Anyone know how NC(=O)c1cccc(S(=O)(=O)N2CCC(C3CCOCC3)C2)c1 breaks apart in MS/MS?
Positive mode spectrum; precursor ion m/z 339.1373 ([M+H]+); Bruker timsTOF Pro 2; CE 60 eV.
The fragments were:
- m/z=74.0152, I=18 C6H2+
- m/z=75.0241, I=43 C6H3+
- m/z=77.0439, I=37
- m/z=79.0542, I=56 C6H7+
- m/z=80.0508, I=23 C5H6N+
- m/z=82.0658, I=23 C5H8N+
- m/z=91.0546, I=58 C7H7+
- m/z=92.0494, I=57 C6H6N+
- m/z=95.0729, I=24 C6H9N+
- m/z=95.0846, I=25 C7H11+
- m/z=103.0183, I=100 C7H3O+
- m/z=105.0328, I=58 C7H5O+
- m/z=109.1017, I=20 C8H13+
- m/z=110.0972, I=18 C7H12N+
- m/z=120.0439, I=51 C7H6NO+
- m/z=154.1214, I=25 C9H16NO+
CCS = 169.7
